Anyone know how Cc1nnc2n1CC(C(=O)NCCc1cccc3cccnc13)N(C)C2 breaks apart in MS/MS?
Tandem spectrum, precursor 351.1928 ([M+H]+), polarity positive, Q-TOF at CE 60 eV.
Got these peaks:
156.081 100
151.098 18
154.066 17
110.071 11
128.062 6
84.056 5
134.072 3
149.083 3
82.065 3
96.056 3
127.055 3
83.060 3
129.070 2
CCS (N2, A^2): 177.1
